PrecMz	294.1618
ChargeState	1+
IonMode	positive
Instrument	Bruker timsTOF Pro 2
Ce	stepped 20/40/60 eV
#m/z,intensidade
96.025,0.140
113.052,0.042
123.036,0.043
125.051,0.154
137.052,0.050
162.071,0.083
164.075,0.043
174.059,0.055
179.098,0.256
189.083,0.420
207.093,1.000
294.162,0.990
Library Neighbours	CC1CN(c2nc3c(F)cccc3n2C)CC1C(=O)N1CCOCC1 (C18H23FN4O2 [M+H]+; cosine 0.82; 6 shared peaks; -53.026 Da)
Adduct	[M+H]+
Candidate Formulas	C17H24ClNO (-0.4 ppm), C15H20FN3O2 (+1.9 ppm), C12H21F2N3O3 (-2.0 ppm), C12H24FN3O2S (-9.6 ppm); 14 CHNOPSFCl formulas within 10 ppm
Formula	C15H20FN3O2
Precursor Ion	C15H21FN3O2+
Fragments	207.093 C11H12FN2O+; 189.083 C11H10FN2+; 179.098 C10H12FN2+; 125.051 C6H6FN2+; 96.025 C5H3FN+
Neutral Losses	C4H9NO (morpholine) to 207.093
Smiles	CC1CN(c2ncccc2F)CC1C(=O)N1CCOCC1
